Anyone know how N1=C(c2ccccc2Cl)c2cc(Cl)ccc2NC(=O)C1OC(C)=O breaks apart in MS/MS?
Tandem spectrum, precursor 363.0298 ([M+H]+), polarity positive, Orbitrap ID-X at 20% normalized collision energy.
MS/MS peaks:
321.0189	57	C15H11Cl2N2O2+
303.0082	999	C15H9Cl2N2O+
275.0132	869	C14H9Cl2N2+
